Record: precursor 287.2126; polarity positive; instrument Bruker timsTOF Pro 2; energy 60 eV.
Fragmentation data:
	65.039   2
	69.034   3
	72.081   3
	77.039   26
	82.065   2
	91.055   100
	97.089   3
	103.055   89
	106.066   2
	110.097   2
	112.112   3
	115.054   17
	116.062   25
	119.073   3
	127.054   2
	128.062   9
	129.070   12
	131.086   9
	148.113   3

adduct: [M+H]+
formula: C18H26N2O
precursor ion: C18H27N2O+
fragments: 131.086 C10H11+; 129.070 C10H9+; 128.062 C10H8+; 116.062 C9H8+; 115.054 C9H7+; 103.055 C8H7+; 91.055 C7H7+; 77.039 C6H5+
diagnostic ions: 77.039 = phenyl
groups: amide; tertiary amine; benzene ring; pyrrolidine
smiles: CCC1C(C(=O)NCC2(c3ccccc3)CC2)CCN1C
